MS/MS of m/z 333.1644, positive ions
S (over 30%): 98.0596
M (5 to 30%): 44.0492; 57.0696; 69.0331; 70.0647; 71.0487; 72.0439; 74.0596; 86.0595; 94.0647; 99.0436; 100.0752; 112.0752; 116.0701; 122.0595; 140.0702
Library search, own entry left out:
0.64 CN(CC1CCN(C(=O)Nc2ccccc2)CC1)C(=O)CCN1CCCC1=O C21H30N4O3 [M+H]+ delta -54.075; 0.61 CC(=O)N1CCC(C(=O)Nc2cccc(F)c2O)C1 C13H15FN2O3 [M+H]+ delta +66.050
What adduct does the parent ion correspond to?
[M+H]+
Identify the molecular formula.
C14H24N2O7
What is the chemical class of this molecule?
1,4-dioxanes
2D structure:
CNC1C(O)C(NC)C2OC3(O)C(=O)CC(C)OC3OC2C1O
Name:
Spectinomycin
Taxa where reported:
Streptomyces spectabilis, Streptomyces netropsis and 1 more
MS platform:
Orbitrap ID-X
Energy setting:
NCE 45
